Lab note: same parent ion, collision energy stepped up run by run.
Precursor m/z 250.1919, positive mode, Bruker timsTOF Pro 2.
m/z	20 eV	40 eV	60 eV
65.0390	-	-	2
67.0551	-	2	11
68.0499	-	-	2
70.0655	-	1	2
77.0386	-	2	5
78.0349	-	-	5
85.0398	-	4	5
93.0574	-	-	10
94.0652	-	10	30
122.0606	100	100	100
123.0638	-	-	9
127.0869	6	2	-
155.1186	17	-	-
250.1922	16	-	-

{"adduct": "[M+H]+", "fragments": "155.1186 C8H15N2O+, 122.0606 C7H8NO+, 94.0652 C6H8N+, 67.0551 C5H7+", "formula": "C14H23N3O", "smiles": "CCCN(C(=O)c1ccc(C)n1C)C1CCNC1"}
